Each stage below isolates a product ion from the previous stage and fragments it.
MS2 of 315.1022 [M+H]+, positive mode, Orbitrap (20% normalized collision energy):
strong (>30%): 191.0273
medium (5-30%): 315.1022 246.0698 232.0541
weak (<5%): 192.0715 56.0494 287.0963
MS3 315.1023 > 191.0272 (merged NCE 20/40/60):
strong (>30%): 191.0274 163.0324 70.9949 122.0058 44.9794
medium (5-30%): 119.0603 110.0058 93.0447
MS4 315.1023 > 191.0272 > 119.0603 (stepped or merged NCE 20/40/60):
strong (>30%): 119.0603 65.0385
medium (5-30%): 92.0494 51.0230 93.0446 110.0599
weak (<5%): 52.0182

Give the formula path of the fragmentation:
C14H15N6OS+ -(C5H8N4)-> C9H7N2OS+
Deduce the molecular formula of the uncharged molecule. C14H14N6OS. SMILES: n1nccn1C1CN(C(=O)c2sc(-n3cccc3)nc2C)C1.
